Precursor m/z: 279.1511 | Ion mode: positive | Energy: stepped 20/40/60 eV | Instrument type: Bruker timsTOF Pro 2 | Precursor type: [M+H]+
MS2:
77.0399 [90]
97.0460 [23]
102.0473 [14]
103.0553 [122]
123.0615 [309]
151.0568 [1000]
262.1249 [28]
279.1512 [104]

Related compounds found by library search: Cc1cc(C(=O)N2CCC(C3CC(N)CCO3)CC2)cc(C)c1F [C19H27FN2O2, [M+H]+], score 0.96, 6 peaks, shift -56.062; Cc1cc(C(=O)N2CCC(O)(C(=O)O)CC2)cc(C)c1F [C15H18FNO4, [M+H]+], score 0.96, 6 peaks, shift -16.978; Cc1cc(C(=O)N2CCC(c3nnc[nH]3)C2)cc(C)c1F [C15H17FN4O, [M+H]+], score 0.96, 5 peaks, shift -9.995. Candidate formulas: C8H19FN8S (+0.3 ppm), C15H19FN2O2 (+2.8 ppm), C10H20ClFN6 (+5.8 ppm); 14 CHNOPSFCl formulas within 10 ppm. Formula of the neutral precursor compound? C15H19FN2O2. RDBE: 7. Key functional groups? amide; benzene ring; pyrrolidine; aryl fluoride. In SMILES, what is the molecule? Cc1cc(C(=O)N2CC(C)C(C(N)=O)C2)cc(C)c1F.
